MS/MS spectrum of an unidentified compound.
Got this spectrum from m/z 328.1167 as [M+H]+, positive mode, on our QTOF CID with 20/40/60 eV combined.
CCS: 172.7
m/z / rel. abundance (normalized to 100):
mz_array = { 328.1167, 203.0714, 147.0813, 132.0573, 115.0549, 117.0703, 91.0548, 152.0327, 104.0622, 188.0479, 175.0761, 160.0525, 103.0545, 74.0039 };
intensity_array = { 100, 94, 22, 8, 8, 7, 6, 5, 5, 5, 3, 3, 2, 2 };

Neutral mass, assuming [M+H]+: 328.1167 - 1.0073 = 327.1094 Da.
Entry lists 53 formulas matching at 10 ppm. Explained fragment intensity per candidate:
C12H18N5O4P -0.7 ppm, 100%
C16H16F3NO3 +3.7 ppm, 97%
C14H13N7O3 +4.4 ppm, 100%
Tie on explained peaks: C16H16F3NO3 vs C14H13N7O3. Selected C16H16F3NO3 at +3.7 ppm, RDBE 8.
Explained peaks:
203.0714 C12H11O3+, loss of C4H6F3N
188.0479 C14H6N+, loss of C2H11F3O3
152.0327 C5H5F3NO+, loss of C11H12O2
132.0573 C9H8O+, loss of C7H9F3NO2
117.0703 C9H9+, loss of C7H8F3NO3
Fragmentation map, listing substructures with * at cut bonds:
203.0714 *C(=O)c1oc2c(OC)cc(C)cc2c1C
152.0327 *C(=O)N1CC(C(F)(F)F)C1
Pretty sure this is 1-(7-methoxy-3,5-dimethyl-1-benzofuran-2-carbonyl)-3-(trifluoromethyl)azetidine, C16H16F3NO3, SMILES FC(F)(F)C1CN(C(=O)c2oc3c(OC)cc(C)cc3c2C)C1.
